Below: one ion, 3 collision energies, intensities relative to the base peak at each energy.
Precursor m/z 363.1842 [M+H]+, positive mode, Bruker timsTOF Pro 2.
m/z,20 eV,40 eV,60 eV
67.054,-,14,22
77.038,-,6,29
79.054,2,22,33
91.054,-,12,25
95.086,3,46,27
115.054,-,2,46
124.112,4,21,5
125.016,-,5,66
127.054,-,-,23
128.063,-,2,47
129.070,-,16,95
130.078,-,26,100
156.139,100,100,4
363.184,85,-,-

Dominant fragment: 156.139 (C9H18NO+) at low energy, 130.078 (C10H10+) at high energy.
Identify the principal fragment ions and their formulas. 156.139 C9H18NO+, 130.078 C10H10+, 129.070 C10H9+, 128.063 C10H8+, 127.054 C10H7+, 125.016 C7H6Cl+, 124.112 C8H14N+, 115.054 C9H7+. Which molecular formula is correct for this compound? C20H27ClN2O2. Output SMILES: COCC1(C2CCC2)CN(C(=O)NC2CC(c3cccc(Cl)c3)C2)C1.
